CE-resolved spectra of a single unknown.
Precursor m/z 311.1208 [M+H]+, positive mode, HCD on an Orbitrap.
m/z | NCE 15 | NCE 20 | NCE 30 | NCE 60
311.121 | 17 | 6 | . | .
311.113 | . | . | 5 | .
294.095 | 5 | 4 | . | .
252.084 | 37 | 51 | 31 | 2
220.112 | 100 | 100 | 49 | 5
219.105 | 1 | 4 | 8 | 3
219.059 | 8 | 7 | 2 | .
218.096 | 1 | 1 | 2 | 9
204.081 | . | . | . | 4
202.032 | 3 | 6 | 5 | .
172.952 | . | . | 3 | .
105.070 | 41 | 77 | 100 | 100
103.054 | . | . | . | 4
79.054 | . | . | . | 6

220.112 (C16H14N+) dominates at low energy and 105.070 (C8H9+) at high energy.
{"fragments": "252.084 C16H14NS+, 220.112 C16H14N+, 105.070 C8H9+", "formula": "C18H18N2OS", "smiles": "Cc1ccccc1Cn1cc(SCC(N)=O)c2ccccc21"}
